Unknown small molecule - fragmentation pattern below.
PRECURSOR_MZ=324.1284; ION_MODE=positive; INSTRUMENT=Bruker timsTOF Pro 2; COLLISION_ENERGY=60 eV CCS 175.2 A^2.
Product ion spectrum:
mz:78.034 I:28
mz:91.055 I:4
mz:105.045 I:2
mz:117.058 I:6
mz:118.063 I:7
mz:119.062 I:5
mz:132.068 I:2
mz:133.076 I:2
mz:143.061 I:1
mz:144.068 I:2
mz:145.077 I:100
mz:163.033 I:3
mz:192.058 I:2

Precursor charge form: [M+H]+. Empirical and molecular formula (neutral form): C17H17N5S. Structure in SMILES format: c1cccc2nc(CCNc3ncnc4sc(C)c(C)c34)cn12.
